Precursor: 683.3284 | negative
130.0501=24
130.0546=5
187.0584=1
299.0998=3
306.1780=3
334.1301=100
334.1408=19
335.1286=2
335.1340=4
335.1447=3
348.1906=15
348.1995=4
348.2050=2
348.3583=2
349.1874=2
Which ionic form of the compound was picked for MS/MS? [2M-H]-. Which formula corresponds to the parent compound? C18H22N4O3. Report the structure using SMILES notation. COc1ccnc(N2CCN(C(=O)c3cc(C)ccc3OC)CC2)n1. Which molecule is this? 4-methoxy-2-[4-(2-methoxy-5-methylbenzoyl)piperazin-1-yl]pyrimidine. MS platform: Bruker timsTOF Pro 2. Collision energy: 40 eV. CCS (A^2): 257.2.
